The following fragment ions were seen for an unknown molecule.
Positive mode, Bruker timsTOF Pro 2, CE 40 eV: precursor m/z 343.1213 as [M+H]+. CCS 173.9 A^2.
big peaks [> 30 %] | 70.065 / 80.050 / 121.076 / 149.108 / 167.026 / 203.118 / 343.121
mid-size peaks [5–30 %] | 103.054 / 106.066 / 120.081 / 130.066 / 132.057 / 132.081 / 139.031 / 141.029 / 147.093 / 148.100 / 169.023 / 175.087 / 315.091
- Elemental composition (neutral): C19H19ClN2O2
- What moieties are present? amide, benzene ring, pyridine, pyrrolidine, aryl chloride
- Identified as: 4-[1-(6-chloro-3,4-dihydro-2H-1-benzopyran-3-carbonyl)pyrrolidin-2-yl]pyridine
- Structure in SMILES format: O=C(C1COc2ccc(Cl)cc2C1)N1CCCC1c1ccncc1
